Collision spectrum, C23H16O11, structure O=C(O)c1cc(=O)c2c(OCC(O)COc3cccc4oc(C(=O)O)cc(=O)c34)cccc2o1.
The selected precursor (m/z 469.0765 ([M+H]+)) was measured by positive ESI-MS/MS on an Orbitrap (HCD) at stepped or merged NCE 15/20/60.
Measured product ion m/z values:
451.0655 64
263.0553 814
245.0448 953
233.0449 38
217.0500 94
207.0292 999
206.0213 122
205.0499 48
179.0339 39
173.0599 46
171.0443 48
163.0390 216
149.0596 67
147.0440 115
131.0490 60
121.0646 69
115.0541 39
103.0540 106
68.9969 70
57.0334 112
